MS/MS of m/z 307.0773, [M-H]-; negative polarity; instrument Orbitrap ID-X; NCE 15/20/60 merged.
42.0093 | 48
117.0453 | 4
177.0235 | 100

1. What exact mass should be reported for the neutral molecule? 308.0844
2. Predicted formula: C15H12N6S
3. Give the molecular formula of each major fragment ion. 177.0235 C7H5N4S-; 117.0453 C7H5N2-
4. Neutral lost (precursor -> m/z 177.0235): C8H6N2
5. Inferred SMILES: c1ccc(-n2nnnc2SCc2nc3ccccc3[nH]2)cc1
6. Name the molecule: 2-{[(1-phenyl-1H-tetraazol-5-yl)sulfanyl]methyl}-1H-benzimidazole
